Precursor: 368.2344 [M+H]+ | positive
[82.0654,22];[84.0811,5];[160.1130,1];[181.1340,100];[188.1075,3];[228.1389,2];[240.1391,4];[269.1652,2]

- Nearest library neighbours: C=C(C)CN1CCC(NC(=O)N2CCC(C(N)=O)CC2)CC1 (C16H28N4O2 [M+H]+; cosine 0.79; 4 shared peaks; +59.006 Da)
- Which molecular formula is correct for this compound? C22H29N3O2
- Annotated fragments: 240.1391 C16H18NO+; 181.1340 C10H17N2O+; 84.0811 C5H10N+; 82.0654 C5H8N+
- Note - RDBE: 10
- Can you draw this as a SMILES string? CC(C)c1oc(C2CCCN2CC(=O)NCC2CC2)nc1-c1ccccc1
- MS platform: Bruker timsTOF Pro 2
- Energy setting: 40 eV
